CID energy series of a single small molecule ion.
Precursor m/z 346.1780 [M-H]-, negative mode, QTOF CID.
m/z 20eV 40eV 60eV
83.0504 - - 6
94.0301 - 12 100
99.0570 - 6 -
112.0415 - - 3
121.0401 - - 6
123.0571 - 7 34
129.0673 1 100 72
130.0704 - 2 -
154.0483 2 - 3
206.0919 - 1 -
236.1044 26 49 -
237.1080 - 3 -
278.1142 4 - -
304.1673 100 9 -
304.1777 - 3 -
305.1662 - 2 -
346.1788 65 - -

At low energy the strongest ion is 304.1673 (C16H22N3O3-), but at high energy 94.0301 (C5H4NO-) outgrows it.
{"formula": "C18H25N3O4", "smiles": "C1(Oc2ncccc2CNC(=O)C2COCCN2C(C)=O)CCCC1"}
